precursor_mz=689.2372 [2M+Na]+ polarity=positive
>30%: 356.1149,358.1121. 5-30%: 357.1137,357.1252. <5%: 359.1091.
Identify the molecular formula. C17H20ClN3O2
RDBE: 9
Instrument: Bruker timsTOF Pro 2
Energy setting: 40 eV
CCS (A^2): 260.6
